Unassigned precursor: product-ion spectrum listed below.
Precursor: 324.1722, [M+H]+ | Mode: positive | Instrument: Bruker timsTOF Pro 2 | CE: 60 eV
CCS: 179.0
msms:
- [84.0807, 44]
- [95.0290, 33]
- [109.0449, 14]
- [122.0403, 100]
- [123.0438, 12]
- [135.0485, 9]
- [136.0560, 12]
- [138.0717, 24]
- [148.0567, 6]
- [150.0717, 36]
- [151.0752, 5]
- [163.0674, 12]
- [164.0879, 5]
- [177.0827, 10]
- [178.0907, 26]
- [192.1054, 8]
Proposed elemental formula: C16H22FN3O3. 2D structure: CC(NC(=O)C(C)N1CCN(c2ccc(F)cc2)CC1)C(=O)O. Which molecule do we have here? (2S)-2-{2-[4-(4-fluorophenyl)piperazin-1-yl]propanamido}propanoic acid.
